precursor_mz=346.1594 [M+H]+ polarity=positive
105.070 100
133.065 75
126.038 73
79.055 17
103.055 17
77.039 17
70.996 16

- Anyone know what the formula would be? C18H23N3O2S
- Any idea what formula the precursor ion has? C18H24N3O2S+
- Annotate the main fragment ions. 133.065 C9H9O+, 126.038 C6H8NS+, 105.070 C8H9+
- Are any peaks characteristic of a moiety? 77.039 = phenyl
- Unsaturation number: 9
- State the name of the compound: 2-[(3,5-dimethylphenyl)formamido]-N-[(2-ethyl-1,3-thiazol-4-yl)methyl]-N-methylacetamide
- Compound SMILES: CCc1nc(CN(C)C(=O)CNC(=O)c2cc(C)cc(C)c2)cs1
- Which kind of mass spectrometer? Bruker timsTOF Pro 2
- Energy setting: 60 eV
- Collision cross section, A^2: 181.8
